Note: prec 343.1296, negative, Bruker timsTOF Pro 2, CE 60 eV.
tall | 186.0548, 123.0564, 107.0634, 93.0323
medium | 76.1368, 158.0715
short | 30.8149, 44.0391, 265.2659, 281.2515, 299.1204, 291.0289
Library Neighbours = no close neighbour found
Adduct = [M-H]-
Candidate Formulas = C18H20N2O5 (-1.0 ppm), C10H25ClN6O3S (-8.3 ppm), C12H26FN2O4PS (+9.8 ppm); 71 CHNOPSFCl formulas within 10 ppm
Formula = C18H20N2O5
Groups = carboxylic acid, amide, benzene ring
Smiles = Cc1cc(C2(NC(=O)Cc3ccc(C(=O)O)cc3)CCOCC2)on1
